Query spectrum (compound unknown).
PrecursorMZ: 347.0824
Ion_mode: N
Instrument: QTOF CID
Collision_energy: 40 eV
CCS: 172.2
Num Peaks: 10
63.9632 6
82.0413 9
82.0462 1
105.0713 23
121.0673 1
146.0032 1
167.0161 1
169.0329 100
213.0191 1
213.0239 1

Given [M-H]-, one obtains M = 347.0824 + 1.0073 = 348.0897 Da.
Tolerance 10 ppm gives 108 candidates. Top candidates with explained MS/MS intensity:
C13H10F2N8O2 +0.6 ppm, 96%
C8H22ClN6O3PS -1.0 ppm, 98%
C15H16N4O4S +1.3 ppm, 100%
C10H19F3N4O2S2 -1.4 ppm, 97%
C12H17FN4O5S -2.0 ppm, 99%
The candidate C15H16N4O4S wins on explained fragment intensity; error +1.3 ppm, RDBE 10.
With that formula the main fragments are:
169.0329 C8H9O2S-, loss of C7H6N4O2
105.0713 C8H9-, loss of C7H6N4O4S
82.0413 C3H4N3-, loss of C12H11NO4S
63.9632 O2S-, loss of C15H15N4O2
Fragment-to-structure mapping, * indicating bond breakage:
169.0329 *c1cc(S(*)(=O)=O)ccc1CC
105.0713 *c1ccc(CC)c(*)c1
82.0413 *Nc1ccn(*)n1
Final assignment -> 5-{[1-(2-cyanoethyl)-1H-pyrazol-3-yl]sulfamoyl}-2-ethylbenzoic acid, C15H16N4O4S, CCc1ccc(S(=O)(=O)Nc2ccn(CCC#N)n2)cc1C(=O)O
